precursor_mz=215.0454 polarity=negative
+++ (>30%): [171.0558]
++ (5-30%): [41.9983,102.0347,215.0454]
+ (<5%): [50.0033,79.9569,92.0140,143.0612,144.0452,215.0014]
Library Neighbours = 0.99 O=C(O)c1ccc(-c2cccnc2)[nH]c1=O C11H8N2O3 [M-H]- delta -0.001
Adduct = [M-H]-
Formula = C11H8N2O3
Fragments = 171.0558 C10H7N2O-; 143.0612 C9H7N2-; 41.9983 CNO-
Neutral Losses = CO2 (carbon dioxide) to 171.0558
Diagnostic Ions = 41.9983 = cyanate
Smiles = O=C(O)c1ccc(-c2ccccn2)[nH]c1=O
Instrument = Orbitrap ID-X, MSn scans merged into one pseudo-MS2
Collision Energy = NCE 20/30/40/60 merged
